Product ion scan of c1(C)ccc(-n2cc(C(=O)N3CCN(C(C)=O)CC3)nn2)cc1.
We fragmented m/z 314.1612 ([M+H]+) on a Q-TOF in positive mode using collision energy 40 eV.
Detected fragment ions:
strong (>30%): 158.060 160.076
medium (5-30%): 91.055 [C7H7+] 117.058 130.066 143.073 158.097
